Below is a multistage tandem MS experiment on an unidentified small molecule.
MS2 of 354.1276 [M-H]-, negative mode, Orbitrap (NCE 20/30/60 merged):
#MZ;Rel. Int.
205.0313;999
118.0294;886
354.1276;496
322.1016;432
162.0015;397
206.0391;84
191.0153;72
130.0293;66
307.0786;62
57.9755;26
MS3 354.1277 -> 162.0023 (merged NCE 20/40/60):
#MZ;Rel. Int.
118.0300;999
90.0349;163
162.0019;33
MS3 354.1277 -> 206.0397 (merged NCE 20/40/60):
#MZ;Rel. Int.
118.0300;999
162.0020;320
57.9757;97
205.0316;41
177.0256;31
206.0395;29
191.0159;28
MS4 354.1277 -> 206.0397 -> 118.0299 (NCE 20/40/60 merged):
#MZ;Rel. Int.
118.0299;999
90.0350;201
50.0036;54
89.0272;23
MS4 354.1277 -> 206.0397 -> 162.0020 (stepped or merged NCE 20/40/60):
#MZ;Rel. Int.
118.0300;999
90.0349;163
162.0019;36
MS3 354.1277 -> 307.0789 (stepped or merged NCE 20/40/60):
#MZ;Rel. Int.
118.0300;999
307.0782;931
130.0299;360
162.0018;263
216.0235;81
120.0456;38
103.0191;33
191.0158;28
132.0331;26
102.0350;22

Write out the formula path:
C19H20N3O2S- -(C10H12O)-> C9H8N3OS- -(CH4N2)-> C8H4NOS-
Give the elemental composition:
C19H21N3O2S
What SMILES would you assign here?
COc1ccc(-c2nc(SCC(Cc3ccccc3)OC)n[nH]2)cc1
